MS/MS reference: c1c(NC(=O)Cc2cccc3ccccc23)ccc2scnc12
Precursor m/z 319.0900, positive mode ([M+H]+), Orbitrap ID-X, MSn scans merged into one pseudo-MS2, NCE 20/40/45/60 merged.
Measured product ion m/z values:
**30-100%** 115.054 141.070 151.032 319.090
**5-30%** 65.038 80.049 89.038 118.052 124.021 128.062 143.085 177.012
